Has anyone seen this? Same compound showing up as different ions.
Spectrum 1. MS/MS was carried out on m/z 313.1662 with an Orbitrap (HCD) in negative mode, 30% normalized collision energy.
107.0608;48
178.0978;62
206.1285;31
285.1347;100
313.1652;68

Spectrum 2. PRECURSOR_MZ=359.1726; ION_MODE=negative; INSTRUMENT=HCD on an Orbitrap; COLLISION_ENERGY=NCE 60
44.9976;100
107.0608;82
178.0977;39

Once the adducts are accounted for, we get 314.1735 from 313.1662 as [M-H]-; 314.1744 from 359.1726 as [M+HCOO]-.
Anyone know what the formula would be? C17H22N4O2
Write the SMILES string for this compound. CCOc1ncccc1CNC(=O)C1CCc2nc(C)[nH]c2C1
